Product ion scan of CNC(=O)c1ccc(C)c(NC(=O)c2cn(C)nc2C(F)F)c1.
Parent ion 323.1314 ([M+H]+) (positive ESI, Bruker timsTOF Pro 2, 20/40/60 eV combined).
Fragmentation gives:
(89.039 0.05) C7H5+;(159.037 0.18) C6H5F2N2O+;(196.087 0.04) C12H10N3+;(201.066 0.05);(224.081 0.06) C13H10N3O+;(226.098 0.17) C13H12N3O+;(252.078 0.16) C14H10N3O2+;(253.074 0.11) C13H9N4O2+;(254.093 0.06) C14H12N3O2+;(266.115 0.12) C15H14N4O+;(267.093 0.12);(268.095 0.22) C14H12N4O2+;(283.120 1.00) C15H15N4O2+;(292.090 0.14) C14H12F2N3O2+;(303.126 0.12) C15H16FN4O2+;(323.132 0.04) C15H17F2N4O2+
CCS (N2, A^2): 174.3
